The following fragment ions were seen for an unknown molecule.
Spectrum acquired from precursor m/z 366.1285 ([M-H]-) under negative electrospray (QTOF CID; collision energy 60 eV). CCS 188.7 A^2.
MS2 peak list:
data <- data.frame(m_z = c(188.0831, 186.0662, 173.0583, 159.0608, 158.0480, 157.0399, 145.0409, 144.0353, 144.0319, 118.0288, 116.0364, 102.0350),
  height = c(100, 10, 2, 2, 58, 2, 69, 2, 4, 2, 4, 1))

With [M-H]- as the ion type, we get M = 366.1285 + 1.0073 = 367.1358.
Even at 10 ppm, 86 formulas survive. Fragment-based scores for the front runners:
C20H21N3O2S +0.9 ppm, 100%
C17H22FN3O3S -2.2 ppm, 100%
C17H19F2N3O4 +3.9 ppm, 100%
Fragments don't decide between C20H21N3O2S and C17H19F2N3O4 here. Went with C20H21N3O2S (+0.9 ppm, RDBE 12).
Observed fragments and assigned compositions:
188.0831 C10H10N3O-, loss of C10H10OS
186.0662 C10H8N3O-, loss of C10H12OS
158.0480 C9H6N2O-, loss of C11H14NOS
145.0409 C8H5N2O-, loss of C12H15NOS
144.0319 C8H4N2O-, loss of C12H16NOS
116.0364 C7H4N2-, loss of C13H16NO2S
Annotated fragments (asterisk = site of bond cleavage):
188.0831 *N(C)Cc1nc2ccccc2c(=O)[nH]1
186.0662 *N(C)Cc1nc2ccccc2c(=O)[nH]1
158.0480 *Cc1nc2ccccc2c(=O)[nH]1
145.0409 *c1nc2ccccc2c(=O)[nH]1
We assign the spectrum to N-methyl-N-[(4-oxo-3,4-dihydroquinazolin-2-yl)methyl]-2-[(2-phenylethyl)sulfanyl]acetamide, formula C20H21N3O2S, SMILES CN(Cc1nc2ccccc2c(=O)[nH]1)C(=O)CSCCc1ccccc1.
